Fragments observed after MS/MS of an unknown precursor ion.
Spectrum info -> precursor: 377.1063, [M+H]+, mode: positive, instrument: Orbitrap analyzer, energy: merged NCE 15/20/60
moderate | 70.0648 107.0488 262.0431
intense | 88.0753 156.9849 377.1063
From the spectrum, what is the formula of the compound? C19H18ClFN2O3
Translate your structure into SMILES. c1cc(F)cc(Cl)c1C(=O)Nc1ccc(CC(=O)N2CCOCC2)cc1
